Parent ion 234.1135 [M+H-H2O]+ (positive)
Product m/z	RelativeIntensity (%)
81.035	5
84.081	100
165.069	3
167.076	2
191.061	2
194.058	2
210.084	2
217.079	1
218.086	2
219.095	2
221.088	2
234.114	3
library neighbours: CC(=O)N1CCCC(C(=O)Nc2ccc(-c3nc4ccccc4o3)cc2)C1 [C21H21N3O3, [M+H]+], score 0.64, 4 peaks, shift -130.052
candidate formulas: C13H17NO4 (+4.1 ppm), C11H19F2NOS (+5.0 ppm), C7H18N5O3P (+8.2 ppm); 11 CHNOPSFCl formulas within 10 ppm
formula: C13H17NO4
diagnostic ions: 84.081 = tetrahydropyridinium (piperidine type)
smiles: O=C(O)C1CCCCN1C(=O)CCc1ccco1
instrument: Bruker timsTOF Pro 2
collision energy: 20/40/60 eV combined
ccs: 144.6
